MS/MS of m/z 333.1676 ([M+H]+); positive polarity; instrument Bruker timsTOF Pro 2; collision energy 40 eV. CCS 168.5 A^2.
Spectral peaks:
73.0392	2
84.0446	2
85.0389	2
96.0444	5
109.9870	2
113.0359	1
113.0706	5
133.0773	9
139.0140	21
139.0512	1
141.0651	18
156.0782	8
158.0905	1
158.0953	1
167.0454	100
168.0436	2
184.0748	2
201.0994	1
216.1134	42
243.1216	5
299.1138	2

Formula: C15H20N6O3
Smiles: Cc1nc2ccccc2n1CCCNC(=O)NC(C(N)=O)C(N)=O
